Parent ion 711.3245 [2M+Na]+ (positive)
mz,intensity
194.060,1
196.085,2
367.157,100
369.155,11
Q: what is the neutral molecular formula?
C18H24N4OS
Main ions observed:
367.157 C18H24N4NaOS+
Predicted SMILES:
CCc1ccccc1-n1cnnc1SCC(=O)NC1CCCCC1
Instrument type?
Bruker timsTOF Pro 2
Collision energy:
stepped 20/40/60 eV
Collision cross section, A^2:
275.7
